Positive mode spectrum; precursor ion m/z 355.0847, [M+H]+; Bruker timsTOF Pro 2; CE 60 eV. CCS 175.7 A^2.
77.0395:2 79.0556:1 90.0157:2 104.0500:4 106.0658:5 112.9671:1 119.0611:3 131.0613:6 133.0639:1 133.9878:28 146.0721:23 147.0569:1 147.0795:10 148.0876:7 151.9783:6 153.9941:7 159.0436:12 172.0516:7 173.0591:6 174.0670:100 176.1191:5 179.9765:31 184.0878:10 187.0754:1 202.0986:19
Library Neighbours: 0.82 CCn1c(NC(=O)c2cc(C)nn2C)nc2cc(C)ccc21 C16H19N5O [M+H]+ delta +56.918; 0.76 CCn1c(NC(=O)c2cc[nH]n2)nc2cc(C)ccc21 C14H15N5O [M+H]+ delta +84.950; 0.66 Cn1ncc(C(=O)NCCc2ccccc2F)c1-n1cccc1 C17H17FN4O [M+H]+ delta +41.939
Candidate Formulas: C15H13F3N4OS (+3.4 ppm), C11H18F4O6S (+4.0 ppm), C13H17ClF2N2O5 (-5.6 ppm), C10H20ClN6O2PS (-5.7 ppm); 128 CHNOPSFCl formulas within 10 ppm
Formula: C15H13F3N4OS
Precursor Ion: C15H14F3N4OS+
Groups: amide; benzene ring; imidazole; thiazole; trifluoromethyl
Smiles: CCn1c(NC(=O)c2csc(C(F)(F)F)n2)nc2cc(C)ccc21
Name: N-(1-ethyl-5-methyl-1H-1,3-benzodiazol-2-yl)-2-(trifluoromethyl)-1,3-thiazole-4-carboxamide
